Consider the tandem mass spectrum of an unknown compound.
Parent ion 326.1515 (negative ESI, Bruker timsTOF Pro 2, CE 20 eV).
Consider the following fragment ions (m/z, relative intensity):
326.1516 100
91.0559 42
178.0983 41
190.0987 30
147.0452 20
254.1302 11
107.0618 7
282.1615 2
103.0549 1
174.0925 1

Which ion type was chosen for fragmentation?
[M-H]-
Candidate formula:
C18H21N3O3
What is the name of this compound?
2-(N-ethyl-1-{5H,6H,7H-pyrrolo[1,2-a]imidazol-3-yl}formamido)-3-phenylpropanoic acid
Can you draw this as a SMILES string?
CCN(C(=O)c1cnc2n1CCC2)C(Cc1ccccc1)C(=O)O
